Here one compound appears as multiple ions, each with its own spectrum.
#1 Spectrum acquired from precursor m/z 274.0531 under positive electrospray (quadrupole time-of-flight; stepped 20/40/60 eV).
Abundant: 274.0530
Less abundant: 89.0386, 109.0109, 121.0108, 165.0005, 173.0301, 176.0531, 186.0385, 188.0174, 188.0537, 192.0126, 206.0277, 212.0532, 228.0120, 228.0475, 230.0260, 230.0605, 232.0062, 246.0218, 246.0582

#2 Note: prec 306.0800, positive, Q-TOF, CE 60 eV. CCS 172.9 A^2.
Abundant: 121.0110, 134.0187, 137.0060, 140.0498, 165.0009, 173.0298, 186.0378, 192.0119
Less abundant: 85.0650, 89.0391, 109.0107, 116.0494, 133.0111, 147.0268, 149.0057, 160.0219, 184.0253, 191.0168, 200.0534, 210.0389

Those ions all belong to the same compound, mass 305.0720 from 274.0531 as [M+H-CH3OH]+; 305.0727 from 306.0800 as [M+H]+.
Q: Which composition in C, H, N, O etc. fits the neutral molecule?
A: C15H15NO4S
Q: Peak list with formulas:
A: from the [M+H]+ precursor, 192.0119 C9H6NO2S+, 186.0378 C11H8NS+, 173.0298 C10H7NS+, 134.0187 C8H6S+, 133.0111 C8H5S+
Q: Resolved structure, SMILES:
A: COC1(C(=O)Nc2ccc3sc(C(=O)O)cc3c2)CCC1
